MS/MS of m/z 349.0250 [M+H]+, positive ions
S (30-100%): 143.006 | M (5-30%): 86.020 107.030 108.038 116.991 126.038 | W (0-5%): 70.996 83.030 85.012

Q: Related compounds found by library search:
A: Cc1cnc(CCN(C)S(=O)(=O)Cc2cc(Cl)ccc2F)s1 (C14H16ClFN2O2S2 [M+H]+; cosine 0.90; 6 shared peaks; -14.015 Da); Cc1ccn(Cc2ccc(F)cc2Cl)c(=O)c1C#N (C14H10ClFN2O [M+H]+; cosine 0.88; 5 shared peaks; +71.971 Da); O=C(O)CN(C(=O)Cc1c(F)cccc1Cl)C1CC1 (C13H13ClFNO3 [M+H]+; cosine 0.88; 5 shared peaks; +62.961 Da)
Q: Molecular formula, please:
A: C13H14ClFN2O2S2
Q: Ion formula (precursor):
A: C13H15ClFN2O2S2+
Q: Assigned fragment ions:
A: 143.006 C7H5ClF+, 108.038 C7H5F+, 107.030 C7H4F+
Q: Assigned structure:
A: Cc1nc(CNS(=O)(=O)Cc2ccc(F)c(Cl)c2)sc1C
Q: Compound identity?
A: 1-(3-chloro-4-fluorophenyl)-N-[(4,5-dimethyl-1,3-thiazol-2-yl)methyl]methanesulfonamide
Q: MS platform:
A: Bruker timsTOF Pro 2
Q: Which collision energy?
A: 60 eV
Q: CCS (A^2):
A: 173.3
